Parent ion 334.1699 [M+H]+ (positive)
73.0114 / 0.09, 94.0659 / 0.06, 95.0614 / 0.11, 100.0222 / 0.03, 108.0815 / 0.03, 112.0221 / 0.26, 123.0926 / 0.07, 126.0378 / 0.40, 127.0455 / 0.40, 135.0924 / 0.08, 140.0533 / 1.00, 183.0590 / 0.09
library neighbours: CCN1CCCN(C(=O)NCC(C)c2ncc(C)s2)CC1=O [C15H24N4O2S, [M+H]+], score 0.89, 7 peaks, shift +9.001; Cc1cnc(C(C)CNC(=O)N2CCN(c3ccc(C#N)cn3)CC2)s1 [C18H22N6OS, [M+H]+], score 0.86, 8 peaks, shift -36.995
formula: C16H23N5OS
fragments: 140.0533 C7H10NS+, 127.0455 C6H9NS+, 126.0378 C6H8NS+, 112.0221 C5H6NS+, 95.0614 C5H7N2+
smiles: Cc1csc(C(C)CNC(=O)N2CCC(c3cnn(C)c3)C2)n1
instrument: Bruker timsTOF Pro 2
collision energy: 60 eV
ccs: 181.5
